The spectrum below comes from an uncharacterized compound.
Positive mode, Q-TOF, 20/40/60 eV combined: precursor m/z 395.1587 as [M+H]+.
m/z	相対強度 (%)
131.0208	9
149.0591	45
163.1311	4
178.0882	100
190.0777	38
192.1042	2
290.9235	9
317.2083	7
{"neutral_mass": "394.1504", "precursor_ion": "C20H22F3N2O3+", "fragments": "149.0591 C9H9O2+", "formula": "C20H21F3N2O3", "rdbe": "10", "smiles": "CCOc1ccccc1C(=O)NCC(=O)N(C)Cc1ccc(C(F)(F)F)cc1"}
